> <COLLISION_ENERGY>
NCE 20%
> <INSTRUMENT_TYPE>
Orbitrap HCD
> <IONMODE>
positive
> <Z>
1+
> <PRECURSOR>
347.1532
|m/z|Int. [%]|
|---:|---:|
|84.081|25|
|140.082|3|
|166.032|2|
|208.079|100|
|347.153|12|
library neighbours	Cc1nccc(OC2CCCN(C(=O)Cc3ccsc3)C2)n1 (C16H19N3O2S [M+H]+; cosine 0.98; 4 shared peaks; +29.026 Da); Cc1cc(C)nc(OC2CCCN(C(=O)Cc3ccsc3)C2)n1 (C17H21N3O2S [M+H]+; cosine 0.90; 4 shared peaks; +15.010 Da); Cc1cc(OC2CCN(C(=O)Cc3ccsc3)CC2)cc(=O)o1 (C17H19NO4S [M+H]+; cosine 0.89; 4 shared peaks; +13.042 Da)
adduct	[M+H]+
formula	C17H22N4O2S
diagnostic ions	84.081 = tetrahydropyridinium (piperidine type)
rdbe	9
smiles	CN(C)c1nccnc1OC1CCCN(C(=O)Cc2cccs2)C1
